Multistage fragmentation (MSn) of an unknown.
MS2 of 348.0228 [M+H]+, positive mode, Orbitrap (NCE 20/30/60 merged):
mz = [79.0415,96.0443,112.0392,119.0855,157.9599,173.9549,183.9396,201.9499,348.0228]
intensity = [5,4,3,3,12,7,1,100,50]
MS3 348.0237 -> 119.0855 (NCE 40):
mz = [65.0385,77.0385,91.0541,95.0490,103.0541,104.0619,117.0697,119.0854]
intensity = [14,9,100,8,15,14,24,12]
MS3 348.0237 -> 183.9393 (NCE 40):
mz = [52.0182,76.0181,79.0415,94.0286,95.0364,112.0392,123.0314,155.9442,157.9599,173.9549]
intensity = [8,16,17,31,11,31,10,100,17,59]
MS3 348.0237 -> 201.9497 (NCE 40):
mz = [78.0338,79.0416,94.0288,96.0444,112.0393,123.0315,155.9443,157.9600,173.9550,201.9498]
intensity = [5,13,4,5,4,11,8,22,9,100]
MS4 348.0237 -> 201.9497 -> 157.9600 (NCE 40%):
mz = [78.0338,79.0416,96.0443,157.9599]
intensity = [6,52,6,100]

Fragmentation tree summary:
C16H15BrNO3+ -(C7H4BrNO3)-> C9H11+
C16H15BrNO3+ -(C10H12O2)-> C6H3BrNO+
C16H15BrNO3+ -(C10H10O)-> C6H5BrNO2+ -(CO2)-> C5H5BrN+
From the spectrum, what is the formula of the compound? C16H14BrNO3. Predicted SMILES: Cc1ccc(C(=O)C(C)OC(=O)c2ccc(Br)cn2)cc1.
